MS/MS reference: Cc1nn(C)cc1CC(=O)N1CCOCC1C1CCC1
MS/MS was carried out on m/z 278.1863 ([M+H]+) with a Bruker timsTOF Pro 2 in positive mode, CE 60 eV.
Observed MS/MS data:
{"data": [[68.050,16,"C4H6N+"],[80.050,2,"C5H6N+"],[82.066,5,"C5H8N+"],[95.061,3,"C5H7N2+"],[109.076,100,"C6H9N2+"],[137.071,5,"C7H9N2O+"]]}
